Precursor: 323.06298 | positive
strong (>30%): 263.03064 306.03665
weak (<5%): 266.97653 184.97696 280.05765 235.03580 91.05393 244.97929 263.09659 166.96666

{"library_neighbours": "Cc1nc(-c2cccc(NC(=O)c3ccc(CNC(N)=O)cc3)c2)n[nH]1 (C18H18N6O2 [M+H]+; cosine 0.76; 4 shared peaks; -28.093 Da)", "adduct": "[M+H]+", "candidate_formulas": "C11H13F6O2P (-0.1 ppm), C13H14N4O2S2 (-0.4 ppm), C7H13F3N4O5S (-0.5 ppm), C12H10N4O7 (+2.3 ppm), C10H21ClFO4PS (-4.3 ppm); 51 CHNOPSFCl formulas within 5 ppm", "formula": "C13H14N4O2S2", "smiles": "NC(=O)NC(=O)CSc1ncnc2sc3c(c12)CCCC3", "instrument": "Orbitrap ID-X", "collision_energy": "20% (normalized)"}
